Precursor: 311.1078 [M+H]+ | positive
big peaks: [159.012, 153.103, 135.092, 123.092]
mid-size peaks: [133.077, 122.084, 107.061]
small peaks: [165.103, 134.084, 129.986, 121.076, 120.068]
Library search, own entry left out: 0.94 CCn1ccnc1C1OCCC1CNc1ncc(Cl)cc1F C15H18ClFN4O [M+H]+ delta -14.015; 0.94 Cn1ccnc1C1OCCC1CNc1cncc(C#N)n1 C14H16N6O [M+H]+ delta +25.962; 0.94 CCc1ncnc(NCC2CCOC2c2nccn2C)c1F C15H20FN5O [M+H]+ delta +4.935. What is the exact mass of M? 310.0997. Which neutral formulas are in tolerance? C13H23ClO4S (-0.1 ppm), C14H16ClFN4O (+2.8 ppm), C13H16FN4O2P (+3.3 ppm); 53 CHNOPSFCl formulas within 10 ppm. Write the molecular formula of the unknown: C14H16ClFN4O. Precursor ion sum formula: C14H17ClFN4O+. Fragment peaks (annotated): 159.012 C6H5ClFN2+; 153.103 C8H13N2O+; 135.092 C8H11N2+; 123.092 C7H11N2+; 122.084 C7H10N2+; 121.076 C7H9N2+; 120.068 C7H8N2+; 107.061 C6H7N2+. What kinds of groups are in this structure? pyridine, imidazole, aryl fluoride, aryl chloride. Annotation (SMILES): Cn1ccnc1C1OCCC1CNc1ncc(Cl)cc1F. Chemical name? 5-chloro-3-fluoro-N-{[(2R,3S)-2-(1-methyl-1H-imidazol-2-yl)oxolan-3-yl]methyl}pyridin-2-amine. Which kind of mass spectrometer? Bruker timsTOF Pro 2. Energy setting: 40 eV. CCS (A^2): 166.8.
